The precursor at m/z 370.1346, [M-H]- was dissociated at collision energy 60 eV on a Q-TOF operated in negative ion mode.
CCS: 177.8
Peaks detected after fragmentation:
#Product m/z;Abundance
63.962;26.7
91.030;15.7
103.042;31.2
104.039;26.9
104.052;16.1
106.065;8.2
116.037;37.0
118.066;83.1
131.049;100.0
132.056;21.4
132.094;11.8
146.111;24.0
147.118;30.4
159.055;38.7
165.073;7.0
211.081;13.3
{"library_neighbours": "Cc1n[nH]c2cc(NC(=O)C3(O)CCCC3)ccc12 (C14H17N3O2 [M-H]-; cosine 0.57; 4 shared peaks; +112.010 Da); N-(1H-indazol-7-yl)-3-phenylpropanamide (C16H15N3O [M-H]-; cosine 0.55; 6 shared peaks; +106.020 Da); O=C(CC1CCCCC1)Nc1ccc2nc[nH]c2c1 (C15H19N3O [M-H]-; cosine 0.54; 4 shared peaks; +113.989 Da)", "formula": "C18H21N5O2S", "smiles": "Cc1c(C)c(C)c(S(=O)(=O)Nc2cccc(-c3nnn[nH]3)c2)c(C)c1C"}
